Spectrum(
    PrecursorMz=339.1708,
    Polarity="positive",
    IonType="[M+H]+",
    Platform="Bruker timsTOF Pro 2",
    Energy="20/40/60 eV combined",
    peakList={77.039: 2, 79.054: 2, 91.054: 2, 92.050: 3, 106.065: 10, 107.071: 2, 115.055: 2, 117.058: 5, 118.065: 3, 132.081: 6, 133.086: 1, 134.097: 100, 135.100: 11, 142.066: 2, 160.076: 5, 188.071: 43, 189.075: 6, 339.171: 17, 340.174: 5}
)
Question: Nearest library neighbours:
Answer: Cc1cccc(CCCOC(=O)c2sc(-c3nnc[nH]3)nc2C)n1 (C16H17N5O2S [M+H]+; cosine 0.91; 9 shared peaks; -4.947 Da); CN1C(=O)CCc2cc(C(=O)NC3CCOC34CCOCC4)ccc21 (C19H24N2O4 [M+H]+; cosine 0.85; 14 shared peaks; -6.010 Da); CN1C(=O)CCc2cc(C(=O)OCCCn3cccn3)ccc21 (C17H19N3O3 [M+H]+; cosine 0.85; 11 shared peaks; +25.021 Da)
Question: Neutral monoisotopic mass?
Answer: 338.1630
Question: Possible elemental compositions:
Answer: C20H22N2O3 (+1.4 ppm), C10H20F2N8O3 (+2.6 ppm), C15H20F2N6O (-9.3 ppm); 45 CHNOPSFCl formulas within 10 ppm
Question: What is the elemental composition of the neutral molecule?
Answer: C20H22N2O3
Question: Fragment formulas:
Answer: 188.071 C11H10NO2+; 134.097 C9H12N+; 106.065 C7H8N+
Question: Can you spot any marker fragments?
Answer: 91.054 = benzyl/tropylium, 77.039 = phenyl
Question: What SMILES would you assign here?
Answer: Cc1cccc(CCCOC(=O)c2ccc3c(c2)CCC(=O)N3C)n1
